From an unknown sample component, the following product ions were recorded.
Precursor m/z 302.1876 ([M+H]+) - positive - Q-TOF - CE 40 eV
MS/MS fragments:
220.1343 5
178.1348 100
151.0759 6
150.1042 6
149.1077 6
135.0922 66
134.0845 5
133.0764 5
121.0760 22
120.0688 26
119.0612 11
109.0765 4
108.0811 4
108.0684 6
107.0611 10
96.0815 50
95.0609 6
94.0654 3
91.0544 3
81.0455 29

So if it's [M+H]+, the molecule itself is 302.1876 - 1.0073 = 301.1803 Da.
10 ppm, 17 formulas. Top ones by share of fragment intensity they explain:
C10H23N9S +2.0 ppm, 97%
C17H23N3O2 +4.3 ppm, 100%
C10H20FN9O +9.4 ppm, 97%
The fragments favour C17H23N3O2 (+4.3 ppm; RDBE 8).
Annotated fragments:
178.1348 C10H16N3+, loss of C7H8O2
135.0922 C8H11N2+, loss of C9H13NO2
120.0688 C7H8N2+, loss of C10H16NO2
96.0815 C6H10N+, loss of C11H14N2O2
81.0455 C4H5N2+, loss of C13H19NO2
Here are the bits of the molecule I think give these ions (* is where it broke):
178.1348 *CCN1CCCC(c2ccn[nH]2)C1
135.0922 *CCCC(C*)c1ccn[nH]1
96.0815 *CN1CCCC(*)C1
81.0455 *C(*)c1ccn[nH]1
This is 1-[2-(3-methoxyphenoxy)ethyl]-3-(1H-pyrazol-5-yl)piperidine (C17H23N3O2): COc1cccc(OCCN2CCCC(c3ccn[nH]3)C2)c1
Alternative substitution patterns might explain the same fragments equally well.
